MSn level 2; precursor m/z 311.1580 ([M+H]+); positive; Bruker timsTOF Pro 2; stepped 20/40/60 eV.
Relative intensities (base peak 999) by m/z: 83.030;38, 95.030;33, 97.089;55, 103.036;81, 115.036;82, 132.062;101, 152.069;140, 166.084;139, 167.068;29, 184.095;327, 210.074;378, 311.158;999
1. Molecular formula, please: C13H21F3N2O3
2. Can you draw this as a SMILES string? COC1(C(F)(F)F)CCN(C(=O)NCC2CCCO2)CC1
